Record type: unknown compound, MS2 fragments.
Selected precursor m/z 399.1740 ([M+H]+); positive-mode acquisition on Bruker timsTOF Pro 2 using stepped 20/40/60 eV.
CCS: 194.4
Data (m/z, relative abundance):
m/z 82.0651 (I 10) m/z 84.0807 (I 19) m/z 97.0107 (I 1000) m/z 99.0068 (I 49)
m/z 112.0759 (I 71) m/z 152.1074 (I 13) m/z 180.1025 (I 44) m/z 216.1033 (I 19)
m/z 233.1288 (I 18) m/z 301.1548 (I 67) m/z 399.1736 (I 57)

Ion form [M+H]+; neutral M computed as 399.1740 - 1.0073 = 398.1667.
How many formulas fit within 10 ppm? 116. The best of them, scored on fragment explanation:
C13H28FN6O3PS +0.5 ppm, 100%
C22H26N2O3S +0.8 ppm, 100%
C12H24F2N8O3S +1.8 ppm, 100%
C19H27FN2O4S -2.1 ppm, 100%
C17H21F3N6O2 -2.7 ppm, 100%
Product-ion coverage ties C22H26N2O3S with C17H21F3N6O2; formula assigned as C22H26N2O3S (+0.8 ppm, RDBE 11).
Observed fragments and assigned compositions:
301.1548 C17H21N2O3+, loss of C5H6S
180.1025 C10H14NO2+, loss of C12H13NOS
112.0759 C6H10NO+, loss of C16H17NO2S
97.0107 C5H5S+, loss of C17H22N2O3
Here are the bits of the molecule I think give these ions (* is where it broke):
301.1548 *N(C(=O)C1CCN(C(=O)C2CC2)CC1)c1ccc(OC)cc1
180.1025 *C(=O)C1CCN(C(=O)C2CC2)CC1
97.0107 *Cc1cccs1
Formula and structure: C22H26N2O3S; COc1ccc(N(Cc2cccs2)C(=O)C2CCN(C(=O)C3CC3)CC2)cc1
